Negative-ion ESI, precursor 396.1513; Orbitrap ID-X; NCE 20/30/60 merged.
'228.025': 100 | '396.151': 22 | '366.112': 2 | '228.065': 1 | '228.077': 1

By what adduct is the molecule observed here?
[M-H]-
Which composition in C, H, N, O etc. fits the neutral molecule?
C17H21F6N3O
Q: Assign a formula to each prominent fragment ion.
228.025 C8H4F6N-
Detected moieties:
tertiary amine; urea; benzene ring; trifluoromethyl
Structure, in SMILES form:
CN(C)C1CCCCC1NC(=O)Nc1cc(C(F)(F)F)cc(C(F)(F)F)c1
